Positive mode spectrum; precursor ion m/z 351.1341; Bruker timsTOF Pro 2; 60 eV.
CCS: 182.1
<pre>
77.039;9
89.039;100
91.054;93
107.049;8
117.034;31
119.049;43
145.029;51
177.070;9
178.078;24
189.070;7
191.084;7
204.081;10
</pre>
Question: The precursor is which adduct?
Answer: [M+H]+
Question: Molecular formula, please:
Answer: C20H18N2O4
Question: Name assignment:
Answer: N-{[3-(ethylcarbamoyl)phenyl]methyl}-1-oxo-1H-isochromene-3-carboxamide
Question: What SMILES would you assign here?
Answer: c1cccc2c(=O)oc(C(=O)NCc3cccc(C(=O)NCC)c3)cc12
